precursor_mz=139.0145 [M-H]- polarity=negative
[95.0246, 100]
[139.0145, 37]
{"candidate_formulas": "C3H6F2N2S (-1.4 ppm), C5H4N2O3 (-3.0 ppm)", "formula": "C5H4N2O3", "fragments": "95.0246 C4H3N2O-", "smiles": "[nH]1cncc(C(=O)O)c1=O", "instrument": "Orbitrap ID-X", "collision_energy": "NCE 20"}
